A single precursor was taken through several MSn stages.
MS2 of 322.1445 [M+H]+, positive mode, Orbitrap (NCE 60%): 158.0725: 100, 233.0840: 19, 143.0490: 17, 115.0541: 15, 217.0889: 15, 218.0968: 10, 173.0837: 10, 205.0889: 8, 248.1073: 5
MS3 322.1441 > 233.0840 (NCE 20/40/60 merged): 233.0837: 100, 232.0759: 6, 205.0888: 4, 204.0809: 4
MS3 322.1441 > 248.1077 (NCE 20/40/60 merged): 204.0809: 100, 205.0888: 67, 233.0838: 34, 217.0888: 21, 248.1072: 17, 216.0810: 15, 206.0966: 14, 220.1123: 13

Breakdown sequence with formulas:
C20H20NO3+ -(C4H9O2)-> C16H11NO+
C20H20NO3+ -(C3H6O2)-> C17H14NO+
Q: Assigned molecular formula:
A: C20H19NO3
Q: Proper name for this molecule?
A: CDC25B-IN-1
Q: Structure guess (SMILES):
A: CCOC(=O)c1cccc(Nc2cc(OC)cc3ccccc23)c1
